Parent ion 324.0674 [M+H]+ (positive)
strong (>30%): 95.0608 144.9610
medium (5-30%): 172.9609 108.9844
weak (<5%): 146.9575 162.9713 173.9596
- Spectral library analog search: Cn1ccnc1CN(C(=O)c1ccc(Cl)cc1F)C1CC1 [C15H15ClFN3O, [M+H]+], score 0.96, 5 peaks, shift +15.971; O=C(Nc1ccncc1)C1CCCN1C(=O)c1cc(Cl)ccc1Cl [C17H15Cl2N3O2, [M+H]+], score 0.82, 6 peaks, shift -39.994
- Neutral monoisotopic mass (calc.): 323.0592
- MolecularFormula: C15H15Cl2N3O
- What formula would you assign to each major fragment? 144.9610 C6H3Cl2+; 108.9844 C6H2Cl+; 95.0608 C5H7N2+
- Give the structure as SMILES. Cn1ccnc1CN(C(=O)c1cc(Cl)cc(Cl)c1)C1CC1
- Which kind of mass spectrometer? Bruker timsTOF Pro 2
- CE: 60 eV
- Collision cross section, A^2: 175.6
